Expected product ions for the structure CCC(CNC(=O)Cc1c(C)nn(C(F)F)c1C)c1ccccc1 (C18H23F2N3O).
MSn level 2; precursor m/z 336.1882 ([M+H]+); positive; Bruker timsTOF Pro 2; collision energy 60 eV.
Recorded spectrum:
91.0545 / 100% (C7H7+); 109.0763 / 37% (C6H9N2+); 159.0732 / 12% (C7H9F2N2+); 119.0539 / 6%; 139.0668 / 6% (C7H8FN2+); 104.0311 / 5%; 65.0390 / 5%; 118.0466 / 4%; 94.0652 / 4% (C6H8N+); 98.0405 / 3%; 137.0700 / 3% (C7H9N2O+); 68.0498 / 2% (C4H6N+)
Ion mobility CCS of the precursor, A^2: 180.4
